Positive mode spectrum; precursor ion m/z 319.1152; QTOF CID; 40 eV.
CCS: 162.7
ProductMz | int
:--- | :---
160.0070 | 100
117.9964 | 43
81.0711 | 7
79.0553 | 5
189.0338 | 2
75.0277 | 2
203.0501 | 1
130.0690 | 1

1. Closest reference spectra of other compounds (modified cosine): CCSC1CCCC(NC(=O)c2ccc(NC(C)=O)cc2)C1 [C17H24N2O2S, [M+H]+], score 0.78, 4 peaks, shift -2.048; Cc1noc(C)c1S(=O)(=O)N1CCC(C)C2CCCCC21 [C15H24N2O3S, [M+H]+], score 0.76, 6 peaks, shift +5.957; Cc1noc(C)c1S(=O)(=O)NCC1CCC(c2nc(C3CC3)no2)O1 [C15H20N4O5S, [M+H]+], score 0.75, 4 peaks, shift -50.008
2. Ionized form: [M+H]+
3. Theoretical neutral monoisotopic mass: 318.1072
4. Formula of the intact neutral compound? C13H22N2O3S2
5. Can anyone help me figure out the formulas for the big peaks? 160.0070 C5H6NO3S+; 117.9964 C3H4NO2S+; 81.0711 C6H9+
6. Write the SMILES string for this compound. C(C)SC1CCCCN(S(=O)(=O)c2c(C)noc2C)C1
7. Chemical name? 1-[(3,5-dimethyl-1,2-oxazol-4-yl)sulfonyl]-3-(ethylsulfanyl)azepane
